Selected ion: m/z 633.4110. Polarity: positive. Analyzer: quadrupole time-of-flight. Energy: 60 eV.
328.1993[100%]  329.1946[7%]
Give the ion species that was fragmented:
[2M+Na]+
Which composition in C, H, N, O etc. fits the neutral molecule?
C17H27N3O2
Fragment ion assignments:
328.1993 C17H27N3NaO2+
